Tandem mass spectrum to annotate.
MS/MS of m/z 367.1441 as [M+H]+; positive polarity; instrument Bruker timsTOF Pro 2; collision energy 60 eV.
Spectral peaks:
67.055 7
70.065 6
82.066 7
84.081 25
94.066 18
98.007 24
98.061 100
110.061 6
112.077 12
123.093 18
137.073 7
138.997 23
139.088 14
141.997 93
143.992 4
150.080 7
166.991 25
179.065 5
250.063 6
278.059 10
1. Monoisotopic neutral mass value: 366.1362
2. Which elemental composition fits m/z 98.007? C4H4NS+
3. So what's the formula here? C16H22N4O4S
4. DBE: 8
5. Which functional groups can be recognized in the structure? carboxylic acid, amide, urea, piperidine, pyrrolidine, thiazole
6. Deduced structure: O=C(NCc1nc(C(=O)O)cs1)C1CCCN(C(=O)N2CCCC2)C1
